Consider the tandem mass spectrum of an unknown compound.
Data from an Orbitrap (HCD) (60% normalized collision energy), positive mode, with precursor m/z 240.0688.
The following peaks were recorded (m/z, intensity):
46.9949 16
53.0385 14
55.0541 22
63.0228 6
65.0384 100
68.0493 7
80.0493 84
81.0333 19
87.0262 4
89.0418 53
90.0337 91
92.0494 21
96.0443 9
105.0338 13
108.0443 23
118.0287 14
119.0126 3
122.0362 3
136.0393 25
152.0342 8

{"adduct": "[M+H]+", "neutral_mass": "239.0616", "precursor_ion": "C11H14NO3S+", "fragments": "122.0362 C7H6O2+; 105.0338 C7H5O+; 55.0541 C4H7+; 53.0385 C4H5+", "diagnostic_ions": "105.0338 = benzoyl", "formula": "C11H13NO3S", "rdbe": "6", "groups": "carboxylic acid, benzene ring", "smiles": "O=C(O)c1cccc(N=S2(=O)CCCC2)c1"}
